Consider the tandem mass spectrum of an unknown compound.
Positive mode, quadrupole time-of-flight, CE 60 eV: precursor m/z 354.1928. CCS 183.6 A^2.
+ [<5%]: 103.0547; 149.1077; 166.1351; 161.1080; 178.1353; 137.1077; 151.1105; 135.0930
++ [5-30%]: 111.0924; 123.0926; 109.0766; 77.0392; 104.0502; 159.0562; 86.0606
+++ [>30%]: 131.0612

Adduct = [M+H]+
Neutral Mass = 353.1852
Fragments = 131.0612 C8H7N2+; 123.0926 C7H11N2+; 111.0924 C6H11N2+
Formula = C19H23N5O2
Smiles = Cc1nn(C)c(C)c1C1OCCC1NC(=O)Cc1ccc2[nH]ncc2c1
Name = 2-(1H-indazol-5-yl)-N-[(2R,3S)-2-(1,3,5-trimethyl-1H-pyrazol-4-yl)oxolan-3-yl]acetamide
